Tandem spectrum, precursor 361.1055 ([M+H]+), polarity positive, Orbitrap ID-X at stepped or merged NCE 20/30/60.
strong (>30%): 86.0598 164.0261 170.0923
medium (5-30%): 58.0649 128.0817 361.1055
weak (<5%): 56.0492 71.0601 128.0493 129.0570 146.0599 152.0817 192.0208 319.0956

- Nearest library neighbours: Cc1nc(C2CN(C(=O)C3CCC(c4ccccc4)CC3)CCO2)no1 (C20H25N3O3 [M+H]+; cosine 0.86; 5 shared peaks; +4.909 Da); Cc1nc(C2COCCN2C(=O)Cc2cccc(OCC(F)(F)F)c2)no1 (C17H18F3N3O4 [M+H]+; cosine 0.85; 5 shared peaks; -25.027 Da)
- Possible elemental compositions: C17H17ClN4O3 (-1.9 ppm), C15H21O8P (+2.3 ppm), C14H26ClFO3S2 (-3.8 ppm), C12H20ClF3N4OS (-4.5 ppm); 62 CHNOPSFCl formulas within 5 ppm
- What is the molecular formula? C17H17ClN4O3
- Fragmentation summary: 170.0923 C7H12N3O2+, 164.0261 C9H7ClN+, 128.0817 C5H10N3O+, 86.0598 C4H8NO+, 58.0649 C3H8N+
- What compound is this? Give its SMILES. Cc1nc(C2CN(C(=O)Cc3c[nH]c4ccc(Cl)cc34)CCO2)no1
